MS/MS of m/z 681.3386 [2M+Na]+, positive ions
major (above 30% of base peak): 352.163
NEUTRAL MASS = 329.1739
FORMULA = C18H23N3O3
FRAGMENTS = 352.163 C18H23N3NaO3+
INSTRUMENT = Bruker timsTOF Pro 2
COLLISION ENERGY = 20/40/60 eV combined
CCS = 263.3
